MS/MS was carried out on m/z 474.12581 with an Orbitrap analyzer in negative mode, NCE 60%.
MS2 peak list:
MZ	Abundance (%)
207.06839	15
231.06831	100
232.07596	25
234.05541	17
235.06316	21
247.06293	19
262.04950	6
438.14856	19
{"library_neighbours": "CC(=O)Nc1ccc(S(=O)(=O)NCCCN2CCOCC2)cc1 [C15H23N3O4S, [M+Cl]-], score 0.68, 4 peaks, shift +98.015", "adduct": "[M+Cl]-", "candidate_formulas": "C23H25N3O4S (-0.4 ppm), C15H29N5O6S2 (+1.1 ppm), C14H24F3N9S2 (+3.6 ppm), C21H30NO5PS (-4.1 ppm), C27H17N7 (+4.2 ppm); 100 CHNOPSFCl formulas within 5 ppm", "formula": "C23H25N3O4S", "precursor_ion": "C23H25ClN3O4S-", "neutral_losses": "ClH (hydrogen chloride) to 438.14856", "class": "Isoquinolones and derivatives", "smiles": "O=c1[nH]c2c(c3ccccc13)Cc1cc(S(=O)(=O)NCCCN3CCOCC3)ccc1-2"}
